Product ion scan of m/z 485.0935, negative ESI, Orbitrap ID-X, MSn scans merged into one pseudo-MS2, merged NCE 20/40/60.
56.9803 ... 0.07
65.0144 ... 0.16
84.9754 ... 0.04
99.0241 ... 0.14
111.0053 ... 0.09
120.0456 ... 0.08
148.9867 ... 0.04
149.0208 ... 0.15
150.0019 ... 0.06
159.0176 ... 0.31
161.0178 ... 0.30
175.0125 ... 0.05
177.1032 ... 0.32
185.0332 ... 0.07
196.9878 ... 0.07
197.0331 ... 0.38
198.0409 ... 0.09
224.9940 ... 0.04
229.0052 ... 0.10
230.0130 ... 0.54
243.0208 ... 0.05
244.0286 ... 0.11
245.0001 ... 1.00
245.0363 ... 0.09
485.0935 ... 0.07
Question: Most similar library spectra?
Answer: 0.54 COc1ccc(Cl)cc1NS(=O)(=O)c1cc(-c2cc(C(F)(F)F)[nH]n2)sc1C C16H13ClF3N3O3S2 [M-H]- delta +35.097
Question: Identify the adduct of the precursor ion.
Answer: [M-H]-
Question: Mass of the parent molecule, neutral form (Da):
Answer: 486.1007
Question: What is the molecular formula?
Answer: C20H21F3N4O3S2
Question: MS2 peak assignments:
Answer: 229.0052 C9H4F3N2S-, 177.1032 C10H13N2O-, 161.0178 C8H5N2S-, 99.0241 C8H3-, 65.0144 C3HN2-
Question: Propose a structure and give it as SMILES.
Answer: COc1cccc(N2CCN(S(=O)(=O)c3cc(-c4cc(C(F)(F)F)[nH]n4)sc3C)CC2)c1
Question: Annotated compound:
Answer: 1-(3-METHOXYPHENYL)-4-({2-METHYL-5-[5-(TRIFLUOROMETHYL)-1H-PYRAZOL-3-YL]THIOPHEN-3-YL}SULFONYL)PIPERAZINE
